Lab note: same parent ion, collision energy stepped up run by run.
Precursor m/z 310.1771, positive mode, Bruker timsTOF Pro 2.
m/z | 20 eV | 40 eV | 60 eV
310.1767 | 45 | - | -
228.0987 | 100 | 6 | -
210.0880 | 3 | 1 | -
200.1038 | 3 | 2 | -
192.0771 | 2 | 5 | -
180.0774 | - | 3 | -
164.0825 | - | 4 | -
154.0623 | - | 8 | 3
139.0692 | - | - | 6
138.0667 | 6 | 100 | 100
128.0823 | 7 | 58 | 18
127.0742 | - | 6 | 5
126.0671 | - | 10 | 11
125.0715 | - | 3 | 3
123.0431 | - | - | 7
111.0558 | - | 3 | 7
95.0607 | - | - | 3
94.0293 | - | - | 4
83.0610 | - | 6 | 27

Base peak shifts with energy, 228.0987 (C9H14N3O4+) first, then 138.0667 (C6H8N3O+) at the top of the ramp.
adduct: [M+H]+
fragments: 228.0987 C9H14N3O4+, 138.0667 C6H8N3O+, 128.0823 C5H10N3O+, 126.0671 C5H8N3O+, 83.0610 C4H7N2+
formula: C15H23N3O4
smiles: Cc1c(NC(=O)C2(O)COC2)c(=O)n(C2CCCCC2)n1C
